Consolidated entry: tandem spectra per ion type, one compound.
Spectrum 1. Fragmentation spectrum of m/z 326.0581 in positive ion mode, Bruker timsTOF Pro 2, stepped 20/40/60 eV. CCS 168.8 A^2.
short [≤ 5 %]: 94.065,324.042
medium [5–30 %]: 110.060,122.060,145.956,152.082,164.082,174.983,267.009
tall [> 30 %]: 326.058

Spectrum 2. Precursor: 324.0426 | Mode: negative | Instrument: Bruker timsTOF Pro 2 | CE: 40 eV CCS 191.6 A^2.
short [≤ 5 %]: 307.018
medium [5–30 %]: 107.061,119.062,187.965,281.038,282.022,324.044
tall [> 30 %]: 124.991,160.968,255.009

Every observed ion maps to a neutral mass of 325.0508 from 326.0581 as [M+H]+, 325.0499 from 324.0426 as [M-H]-.
- Predicted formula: C13H13Cl2N5O
- Identify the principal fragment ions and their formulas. from the [M-H]- precursor, 281.038 C12H11Cl2N4-, 160.968 C5H3Cl2N2-, 124.991 C5H2ClN2-, 119.062 C7H7N2-, 107.061 C6H7N2-
- Write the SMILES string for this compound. C1CN(c2ncc(Cl)cc2Cl)CC1c1cc(O)nc(N)n1
